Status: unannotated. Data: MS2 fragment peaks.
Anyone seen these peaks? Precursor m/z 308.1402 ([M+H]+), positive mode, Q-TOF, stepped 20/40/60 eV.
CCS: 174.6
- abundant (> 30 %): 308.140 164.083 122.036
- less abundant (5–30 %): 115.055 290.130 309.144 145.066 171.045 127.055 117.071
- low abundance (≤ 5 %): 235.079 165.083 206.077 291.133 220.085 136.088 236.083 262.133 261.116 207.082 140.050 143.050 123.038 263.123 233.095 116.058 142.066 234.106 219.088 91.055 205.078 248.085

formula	C18H17N3O2
smiles	O=C(Nc1cc2n(n1)CCCC2)c1occc1-c1ccccc1
name	3-phenyl-N-{4H,5H,6H,7H-pyrazolo[1,5-a]pyridin-2-yl}furan-2-carboxamide
